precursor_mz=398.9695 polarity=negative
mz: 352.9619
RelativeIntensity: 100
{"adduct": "[M+HCOO]-", "neutral_mass": "353.9713", "formula": "C9H11IN2O5", "groups": "alcohol, pyrimidine", "smiles": "O=c1[nH]c(=O)n(C2CC(O)C(CO)O2)cc1I", "name": "idoxuridine", "instrument": "Orbitrap ID-X", "collision_energy": "NCE 15"}
